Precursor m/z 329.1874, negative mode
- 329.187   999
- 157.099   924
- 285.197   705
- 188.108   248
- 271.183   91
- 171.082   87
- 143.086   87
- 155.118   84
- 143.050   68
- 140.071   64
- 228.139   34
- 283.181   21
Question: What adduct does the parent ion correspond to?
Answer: [M-H]-
Question: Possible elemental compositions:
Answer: C11H28ClFN6O2 (+0.1 ppm), C19H26N2O3 (+1.0 ppm), C16H27FN2O4 (-2.5 ppm), C19H29ClF2 (+6.3 ppm), C15H22N8O (+9.1 ppm); 26 CHNOPSFCl formulas within 10 ppm
Question: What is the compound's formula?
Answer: C19H26N2O3
Question: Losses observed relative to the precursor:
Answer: CO2 (carbon dioxide) to 285.197
Question: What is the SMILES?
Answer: C(=O)(CC1CCCc2ccccc21)NC1CCN(CC(=O)O)CC1
Question: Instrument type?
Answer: Bruker timsTOF Pro 2
Question: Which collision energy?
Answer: 40 eV
Question: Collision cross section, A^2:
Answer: 181.7
